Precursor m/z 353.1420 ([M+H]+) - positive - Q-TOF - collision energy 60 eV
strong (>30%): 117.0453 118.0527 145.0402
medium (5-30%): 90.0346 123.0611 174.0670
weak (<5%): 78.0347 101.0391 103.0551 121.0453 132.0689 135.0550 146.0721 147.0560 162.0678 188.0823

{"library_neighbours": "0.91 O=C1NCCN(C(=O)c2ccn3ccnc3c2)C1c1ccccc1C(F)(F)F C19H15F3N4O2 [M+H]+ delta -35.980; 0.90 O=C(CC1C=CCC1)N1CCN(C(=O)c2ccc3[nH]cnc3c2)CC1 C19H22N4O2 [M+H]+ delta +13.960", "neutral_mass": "352.1336", "candidate_formulas": "C11H24N6O3S2 (-1.2 ppm), C17H22FN2O3P (-1.4 ppm), C20H21N2O2P (+1.9 ppm), C19H17FN4O2 (+3.3 ppm), C14H26ClN2O4P (+8.1 ppm); 77 CHNOPSFCl formulas within 10 ppm", "formula": "C19H17FN4O2", "smiles": "Cc1cc(F)ccc1C1C(=O)NCCN1C(=O)c1ccn2ccnc2c1"}
